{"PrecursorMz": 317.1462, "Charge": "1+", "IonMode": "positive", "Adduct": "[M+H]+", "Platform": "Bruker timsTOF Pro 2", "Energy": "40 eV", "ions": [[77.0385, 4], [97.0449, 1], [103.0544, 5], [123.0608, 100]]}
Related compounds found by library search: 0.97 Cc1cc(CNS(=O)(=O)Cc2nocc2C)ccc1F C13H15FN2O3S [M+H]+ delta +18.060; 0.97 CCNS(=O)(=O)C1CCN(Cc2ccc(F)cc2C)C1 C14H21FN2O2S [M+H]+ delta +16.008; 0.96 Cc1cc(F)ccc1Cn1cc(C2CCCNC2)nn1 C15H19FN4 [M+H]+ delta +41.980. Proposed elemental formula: C18H18F2N2O. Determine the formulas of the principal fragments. 123.0608 C8H8F+; 103.0544 C8H7+; 77.0385 C6H5+. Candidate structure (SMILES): c1c(CNC2CCN(c3ccccc3F)C2=O)ccc(F)c1C.
